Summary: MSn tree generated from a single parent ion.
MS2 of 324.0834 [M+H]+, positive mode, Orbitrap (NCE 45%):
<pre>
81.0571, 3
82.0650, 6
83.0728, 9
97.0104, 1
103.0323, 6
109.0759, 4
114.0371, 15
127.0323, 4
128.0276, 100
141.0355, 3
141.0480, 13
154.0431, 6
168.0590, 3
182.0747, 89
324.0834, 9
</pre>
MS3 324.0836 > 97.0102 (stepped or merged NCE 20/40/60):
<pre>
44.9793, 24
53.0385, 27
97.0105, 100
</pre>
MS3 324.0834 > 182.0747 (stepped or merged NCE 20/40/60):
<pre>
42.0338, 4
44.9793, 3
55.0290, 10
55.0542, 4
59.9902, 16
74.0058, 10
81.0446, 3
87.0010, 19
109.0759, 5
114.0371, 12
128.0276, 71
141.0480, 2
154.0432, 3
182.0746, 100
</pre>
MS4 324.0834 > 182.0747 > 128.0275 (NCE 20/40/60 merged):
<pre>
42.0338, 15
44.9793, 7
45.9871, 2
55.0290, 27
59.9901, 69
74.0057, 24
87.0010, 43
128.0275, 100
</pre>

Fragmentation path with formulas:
C14H18N3O2S2+ -(C9H13N3O2S)-> C5H5S+
C14H18N3O2S2+ -(C6H6O2S)-> C8H12N3S+ -(C4H6)-> C4H6N3S+
Predicted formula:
C14H17N3O2S2
Output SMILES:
C1CC(S(=O)(=O)c2ccccc2)CCN1c1nc(C)ns1
